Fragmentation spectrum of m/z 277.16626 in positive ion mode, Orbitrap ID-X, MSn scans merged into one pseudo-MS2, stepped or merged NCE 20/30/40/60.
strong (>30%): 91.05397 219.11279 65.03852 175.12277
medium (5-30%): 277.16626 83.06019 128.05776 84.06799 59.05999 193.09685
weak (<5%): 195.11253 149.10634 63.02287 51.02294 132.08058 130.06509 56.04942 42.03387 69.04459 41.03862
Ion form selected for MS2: [M+NH4]+. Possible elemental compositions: C6H19ClFN7O (+0.3 ppm), C7H17N9S (-1.3 ppm), C14H17N3O2 (+1.4 ppm), C9H20F3N3S (-2.2 ppm), C11H18FN3O3 (-3.0 ppm); 7 CHNOPSFCl formulas within 5 ppm. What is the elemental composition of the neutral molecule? C14H17N3O2. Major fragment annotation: 219.11279 C12H15N2O2+, 175.12277 C11H15N2+, 91.05397 C7H7+, 83.06019 C4H7N2+, 65.03852 C5H5+. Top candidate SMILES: N#CCC1CNCCN1C(=O)OCc1ccccc1.
